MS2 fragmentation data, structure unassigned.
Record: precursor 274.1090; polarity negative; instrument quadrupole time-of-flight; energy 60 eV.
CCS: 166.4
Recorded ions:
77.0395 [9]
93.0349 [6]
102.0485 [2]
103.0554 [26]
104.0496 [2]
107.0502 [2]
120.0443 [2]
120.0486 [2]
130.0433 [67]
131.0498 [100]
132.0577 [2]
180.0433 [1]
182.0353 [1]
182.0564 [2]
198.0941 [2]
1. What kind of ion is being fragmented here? [M-H]-
2. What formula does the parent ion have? C15H16NO4-
3. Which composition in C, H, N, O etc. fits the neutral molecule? C15H17NO4
4. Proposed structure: C1(CO)(CNC(=O)C2=Cc3ccccc3OC2)COC1
